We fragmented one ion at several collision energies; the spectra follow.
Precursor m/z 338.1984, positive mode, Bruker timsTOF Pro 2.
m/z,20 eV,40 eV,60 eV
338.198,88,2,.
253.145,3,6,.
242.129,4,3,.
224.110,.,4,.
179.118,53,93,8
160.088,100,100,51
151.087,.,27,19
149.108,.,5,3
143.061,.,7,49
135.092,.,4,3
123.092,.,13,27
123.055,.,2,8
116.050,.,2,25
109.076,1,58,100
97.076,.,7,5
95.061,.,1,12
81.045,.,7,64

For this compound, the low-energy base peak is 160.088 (C9H10N3+) and the high-energy base peak is 109.076 (C6H9N2+).
ADDUCT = [M+H]+
FORMULA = C19H23N5O
SMILES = C1CCC(Nc2ncnc3c(C)cccc23)C(c2cnn(CC)c2)O1
